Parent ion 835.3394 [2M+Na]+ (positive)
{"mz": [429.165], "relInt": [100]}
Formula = C21H22N6O3
Fragments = 429.165 C21H22N6NaO3+
Rdbe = 14
Instrument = Bruker timsTOF Pro 2
Collision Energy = 20/40/60 eV combined
Ccs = 274.0
